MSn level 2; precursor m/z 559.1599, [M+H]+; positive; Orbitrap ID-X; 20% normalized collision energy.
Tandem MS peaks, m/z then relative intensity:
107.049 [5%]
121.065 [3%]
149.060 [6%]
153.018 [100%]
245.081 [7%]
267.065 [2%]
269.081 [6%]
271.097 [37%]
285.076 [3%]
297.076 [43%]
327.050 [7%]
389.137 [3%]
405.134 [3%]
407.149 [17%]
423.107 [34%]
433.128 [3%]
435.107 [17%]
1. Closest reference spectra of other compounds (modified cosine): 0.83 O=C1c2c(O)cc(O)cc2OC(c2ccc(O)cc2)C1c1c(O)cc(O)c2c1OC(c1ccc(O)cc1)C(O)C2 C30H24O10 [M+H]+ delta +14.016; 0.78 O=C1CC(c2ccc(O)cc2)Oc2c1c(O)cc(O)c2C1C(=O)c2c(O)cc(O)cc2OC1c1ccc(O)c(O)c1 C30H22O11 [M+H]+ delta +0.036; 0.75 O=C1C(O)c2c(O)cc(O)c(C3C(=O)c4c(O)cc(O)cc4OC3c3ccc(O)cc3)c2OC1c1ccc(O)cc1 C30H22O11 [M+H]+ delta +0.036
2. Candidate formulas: C31H26O10 (0.0 ppm), C27H37Cl2O4PS (-0.2 ppm), C31H30Cl2F2O3 (-2.5 ppm), C38H20F2N2O (-3.1 ppm), C24H31O13P (+4.3 ppm); 347 CHNOPSFCl formulas within 5 ppm
3. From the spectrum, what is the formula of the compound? C31H26O10
4. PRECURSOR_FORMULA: C31H27O10+
5. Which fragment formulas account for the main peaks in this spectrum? 297.076 C17H13O5+, 271.097 C16H15O4+, 153.018 C7H5O4+
6. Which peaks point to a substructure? 107.049 = hydroxybenzyl
7. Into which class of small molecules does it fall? Isoflavonoids / Pyranoisoflavonoids
8. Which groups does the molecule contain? ketone, phenol, alcohol, methoxy, benzene ring
9. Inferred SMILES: COc1ccc(C2Oc3cc(O)cc(O)c3C(=O)C2c2c(O)cc3c(c2O)CC(O)C(c2ccc(O)cc2)O3)cc1
